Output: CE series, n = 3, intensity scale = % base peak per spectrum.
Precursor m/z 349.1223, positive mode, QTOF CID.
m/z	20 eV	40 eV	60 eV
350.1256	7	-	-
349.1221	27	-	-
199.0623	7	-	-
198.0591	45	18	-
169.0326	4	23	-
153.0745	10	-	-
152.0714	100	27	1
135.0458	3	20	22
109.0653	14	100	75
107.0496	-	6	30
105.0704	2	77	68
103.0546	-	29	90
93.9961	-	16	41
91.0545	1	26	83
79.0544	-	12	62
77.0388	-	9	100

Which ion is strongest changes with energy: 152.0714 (C8H10NO2+) at the low end, 77.0388 (C6H5+) at the high end.
ADDUCT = [M+H]+
FRAGMENTS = 198.0591 C9H12NO2S+, 169.0326 C8H9O2S+, 152.0714 C8H10NO2+, 109.0653 C7H9O+, 107.0496 C7H7O+, 105.0704 C8H9+, 103.0546 C8H7+, 93.9961 CH4NO2S+
FORMULA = C17H20N2O4S
SMILES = CNS(=O)(=O)c1cccc(C(C)NC(=O)c2ccc(C)c(O)c2)c1
